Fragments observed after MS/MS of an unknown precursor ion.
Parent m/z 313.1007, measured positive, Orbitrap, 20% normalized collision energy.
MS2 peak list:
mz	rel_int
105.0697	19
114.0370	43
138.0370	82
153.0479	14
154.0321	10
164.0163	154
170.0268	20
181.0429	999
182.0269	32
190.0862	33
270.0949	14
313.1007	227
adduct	[M+H]+
formula	C17H16N2O2S
groups	amide; benzene ring; thiophene
name	2-(4-METHYLPHENYL)-N-[3-(5-METHYLTHIOPHEN-2-YL)-1,2-OXAZOL-5-YL]ACETAMIDE
smiles	Cc1ccc(CC(=O)Nc2cc(-c3ccc(C)s3)no2)cc1
